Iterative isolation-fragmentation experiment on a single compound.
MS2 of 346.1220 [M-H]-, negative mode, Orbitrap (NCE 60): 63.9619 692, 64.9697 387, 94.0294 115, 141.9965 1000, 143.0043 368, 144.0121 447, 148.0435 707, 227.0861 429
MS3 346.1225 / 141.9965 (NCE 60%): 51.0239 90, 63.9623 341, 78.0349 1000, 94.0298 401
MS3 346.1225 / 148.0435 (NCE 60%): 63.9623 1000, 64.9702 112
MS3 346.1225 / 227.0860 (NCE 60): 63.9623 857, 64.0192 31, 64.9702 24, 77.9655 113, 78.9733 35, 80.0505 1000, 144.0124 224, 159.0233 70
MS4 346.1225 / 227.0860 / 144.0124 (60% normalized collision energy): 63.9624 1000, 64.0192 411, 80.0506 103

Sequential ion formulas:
C17H20N3O3S-, minus C12H16N2O gives C5H4NO2S-
C17H20N3O3S-, minus C12H10N2O gives C5H10NO2S-
C17H20N3O3S-, minus C7H5NO gives C10H15N2O2S-, minus C5H9N gives C5H6NO2S-
1. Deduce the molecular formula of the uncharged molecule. C17H21N3O3S
2. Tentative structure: Cn1cc(S(=O)(=O)N2CCCCC2)cc1C(=O)Nc1ccccc1
3. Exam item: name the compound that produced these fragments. 1-METHYL-N-PHENYL-4-(PIPERIDINE-1-SULFONYL)-1H-PYRROLE-2-CARBOXAMIDE
